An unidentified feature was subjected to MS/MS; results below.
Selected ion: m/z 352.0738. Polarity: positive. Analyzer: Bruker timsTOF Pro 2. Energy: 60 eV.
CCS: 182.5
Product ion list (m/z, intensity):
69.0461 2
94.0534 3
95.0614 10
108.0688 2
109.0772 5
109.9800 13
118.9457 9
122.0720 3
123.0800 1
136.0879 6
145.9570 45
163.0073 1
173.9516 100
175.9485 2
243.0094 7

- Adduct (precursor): [M+H]+
- Which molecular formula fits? C15H15Cl2N5O
- Identify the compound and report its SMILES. Cc1nccc(N2CCN(C(=O)c3c(Cl)cncc3Cl)CC2)n1
- What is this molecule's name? 4-[4-(3,5-dichloropyridine-4-carbonyl)piperazin-1-yl]-2-methylpyrimidine
